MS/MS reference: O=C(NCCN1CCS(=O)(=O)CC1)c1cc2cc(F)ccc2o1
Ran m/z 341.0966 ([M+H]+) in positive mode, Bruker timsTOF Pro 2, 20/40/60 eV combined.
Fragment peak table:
strong (>30%): 163.020 206.062 341.097
medium (5-30%): 107.029
weak (<5%): 162.059
